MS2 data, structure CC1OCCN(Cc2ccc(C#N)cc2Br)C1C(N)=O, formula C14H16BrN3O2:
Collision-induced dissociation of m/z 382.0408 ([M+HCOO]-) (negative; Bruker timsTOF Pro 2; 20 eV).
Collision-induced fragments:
| m/z | rel. int. |
|---|---|
| 78.919 | 14 |
| 220.972 | 100 |
| 336.035 | 17 |
CCS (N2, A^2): 177.2
